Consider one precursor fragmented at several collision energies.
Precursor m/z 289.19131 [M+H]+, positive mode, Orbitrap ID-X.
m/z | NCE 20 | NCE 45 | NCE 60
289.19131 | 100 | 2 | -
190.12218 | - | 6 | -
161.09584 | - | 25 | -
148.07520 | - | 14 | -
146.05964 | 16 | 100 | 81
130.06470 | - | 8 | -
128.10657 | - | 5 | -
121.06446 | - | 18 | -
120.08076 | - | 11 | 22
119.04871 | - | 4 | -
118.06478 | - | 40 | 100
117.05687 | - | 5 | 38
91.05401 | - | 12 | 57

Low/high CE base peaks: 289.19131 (C17H25N2O2+) / 118.06478 (C8H8N+).
formula	C17H24N2O2
smiles	n1cccc(C(=O)N2CCC(CO)(CCC)C2)c1C1CC1
